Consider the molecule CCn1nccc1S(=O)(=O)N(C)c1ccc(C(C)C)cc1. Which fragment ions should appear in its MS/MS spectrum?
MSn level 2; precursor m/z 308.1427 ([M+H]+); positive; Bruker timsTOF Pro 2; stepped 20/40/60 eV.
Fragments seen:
69.045 5
91.055 6
97.077 9
104.060 7
105.062 8
106.065 8
114.996 30
119.073 8
132.081 40
133.089 48
134.096 52
148.112 69
161.038 26
200.119 5
244.181 12
308.143 100
